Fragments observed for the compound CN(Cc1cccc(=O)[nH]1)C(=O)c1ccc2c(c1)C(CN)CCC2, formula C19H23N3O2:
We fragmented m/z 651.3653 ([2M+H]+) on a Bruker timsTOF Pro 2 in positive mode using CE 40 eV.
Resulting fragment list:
mz = { 171.081,188.107,308.175,309.158,326.187 };
h = { 3,32,4,4,100 };
CCS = 243.4
